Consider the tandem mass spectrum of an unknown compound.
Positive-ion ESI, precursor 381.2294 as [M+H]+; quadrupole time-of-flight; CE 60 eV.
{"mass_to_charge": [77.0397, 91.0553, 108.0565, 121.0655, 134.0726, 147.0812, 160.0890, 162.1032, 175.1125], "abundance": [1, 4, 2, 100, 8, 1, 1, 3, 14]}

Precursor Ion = C22H29N4O2+
Formula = C22H28N4O2
Smiles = c1(C2(C(=O)NC3CCCN(c4ncccn4)C3)CCCC2)ccc(OC)cc1
